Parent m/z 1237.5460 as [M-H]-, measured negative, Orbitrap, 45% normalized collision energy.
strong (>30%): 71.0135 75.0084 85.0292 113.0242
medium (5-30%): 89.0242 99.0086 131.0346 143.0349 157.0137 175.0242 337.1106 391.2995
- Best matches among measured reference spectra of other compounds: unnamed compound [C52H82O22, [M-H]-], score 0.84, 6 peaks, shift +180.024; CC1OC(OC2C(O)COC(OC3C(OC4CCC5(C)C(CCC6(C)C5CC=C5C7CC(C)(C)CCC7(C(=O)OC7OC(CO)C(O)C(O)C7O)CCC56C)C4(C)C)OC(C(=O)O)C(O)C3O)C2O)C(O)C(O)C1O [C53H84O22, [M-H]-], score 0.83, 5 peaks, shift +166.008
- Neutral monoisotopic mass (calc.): 1238.5568
- Which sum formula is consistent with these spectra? C57H90O29
- Top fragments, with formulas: 113.0242 C5H5O3-; 99.0086 C4H3O3-; 85.0292 C4H5O2-; 75.0084 C2H3O3-; 71.0135 C3H3O2-
- Annotation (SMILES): CC1OC(OC2C(OC(=O)C34CCC(C)(C)CC3C3=CCC5C6(C)CC(O)C(OC7OC(C(=O)O)C(O)C(O)C7O)C(C)(CO)C6C(O)CC5(C)C3(C)CC4O)OC(CO)C2O)C(O)C(O)C1OC1OCC(O)C(OC2OCC(O)(CO)C2O)C1O
